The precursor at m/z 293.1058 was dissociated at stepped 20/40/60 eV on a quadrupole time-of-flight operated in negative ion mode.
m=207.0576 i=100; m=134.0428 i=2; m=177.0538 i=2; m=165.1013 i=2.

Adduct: [M-H]-
Enter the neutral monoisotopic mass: 294.1128
Which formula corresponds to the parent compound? C13H15FN4O3
Parent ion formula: C13H14FN4O3-
Fragment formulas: 207.0576 C10H8FN2O2-
Loss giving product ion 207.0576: C3H6N2O
Canonical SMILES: Cc1c(F)cc(C(N)=O)cc1NCC(=O)N1CCNC1=O
Compound: 3-fluoro-4-methyl-5-{[2-oxo-2-(2-oxoimidazolidin-1-yl)ethyl]amino}benzamide
